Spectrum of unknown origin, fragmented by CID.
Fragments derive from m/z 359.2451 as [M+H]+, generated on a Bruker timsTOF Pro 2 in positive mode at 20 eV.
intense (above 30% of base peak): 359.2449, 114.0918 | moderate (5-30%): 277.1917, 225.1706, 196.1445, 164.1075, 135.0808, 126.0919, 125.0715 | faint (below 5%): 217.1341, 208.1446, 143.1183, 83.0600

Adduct [M+H]+ -> M = 359.2451 - 1.0073 = 358.2378 Da
22 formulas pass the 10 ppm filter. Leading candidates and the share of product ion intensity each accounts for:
C17H31FN4O3 -0.5 ppm, 87%
C20H30N4O2 +2.6 ppm, 96%
C13H27FN10O +7.0 ppm, 90%
Chosen: C20H30N4O2. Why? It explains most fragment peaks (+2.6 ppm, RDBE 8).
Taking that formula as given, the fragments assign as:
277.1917 C16H25N2O2+, loss of C4H6N2
225.1706 C11H21N4O+, loss of C9H10O
208.1446 C11H18N3O+, loss of C9H13NO
196.1445 C10H18N3O+, loss of C10H13NO
164.1075 C10H14NO+, loss of C10H17N3O
135.0808 C9H11O+, loss of C11H20N4O
126.0919 C7H12NO+, loss of C13H19N3O
125.0715 C6H9N2O+, loss of C14H22N2O
114.0918 C6H12NO+, loss of C14H19N3O
Observed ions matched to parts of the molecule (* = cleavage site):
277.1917 *C1C(CNC(C)c2cccc(CO)c2)OCCN1CC
225.1706 *NCC1OCCN(CC)C1c1nccn1C
208.1446 *CC1OCCN(CC)C1c1nccn1C
196.1445 *C1OCCN(CC)C1c1nccn1C
Answer: C20H30N4O2, CCN1CCOC(CNC(C)c2cccc(CO)c2)C1c1nccn1C
